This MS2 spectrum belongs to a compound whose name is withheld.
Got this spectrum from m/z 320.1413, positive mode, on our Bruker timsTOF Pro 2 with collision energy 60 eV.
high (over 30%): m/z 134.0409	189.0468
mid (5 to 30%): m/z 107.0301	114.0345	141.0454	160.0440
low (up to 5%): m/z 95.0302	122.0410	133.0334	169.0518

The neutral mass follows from [M+H]+ as 320.1413 - 1.0073 = 319.1340 Da.
formula_candidates=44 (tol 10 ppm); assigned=C16H18FN3O3; error=+2.5 ppm; rdbe=9
The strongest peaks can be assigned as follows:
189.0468 C10H6FN2O+, loss of C6H13NO2
160.0440 C9H5FN2+, loss of C7H14NO3
95.0302 C6H4F+, loss of C10H15N3O3
Conclusion: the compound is C1CC(CO)(NC(=O)c2ccn(-c3cccc(F)c3)n2)CCO1, formula C16H18FN3O3.
